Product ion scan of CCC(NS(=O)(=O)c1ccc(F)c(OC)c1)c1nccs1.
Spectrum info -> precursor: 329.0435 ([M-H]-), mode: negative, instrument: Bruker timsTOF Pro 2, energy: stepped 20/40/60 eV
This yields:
[
329.043 / 1.00 C13H14FN2O3S2-,
244.044 / 0.12,
189.003 / 0.16 C7H6FO3S-,
125.041 / 0.09 C7H6FO-,
110.017 / 0.09,
83.991 / 0.70 C3H2NS-
]
